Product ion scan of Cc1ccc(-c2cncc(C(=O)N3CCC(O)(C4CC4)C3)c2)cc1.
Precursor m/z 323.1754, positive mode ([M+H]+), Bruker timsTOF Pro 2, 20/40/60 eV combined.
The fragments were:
m/z;Intensity %;ion
127.0549;3;
128.0628;15;
143.0862;7;
154.0659;9;C11H8N+
155.0740;10;C11H9N+
167.0737;3;C12H9N+
168.0816;10;C12H10N+
169.0889;10;C12H11N+
170.0970;16;C12H12N+
198.0922;51;C13H12NO+
225.1026;3;C14H13N2O+
323.1759;100;C20H23N2O2+
CCS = 188.7
